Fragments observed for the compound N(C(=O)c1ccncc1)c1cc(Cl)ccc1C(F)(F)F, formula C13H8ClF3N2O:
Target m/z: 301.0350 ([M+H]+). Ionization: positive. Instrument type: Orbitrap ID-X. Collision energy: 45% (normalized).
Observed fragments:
78.0335:6[C5H4N+] 98.0398:100 281.0293:35[C13H8ClF2N2O+] 301.0355:2[C13H9ClF3N2O+]
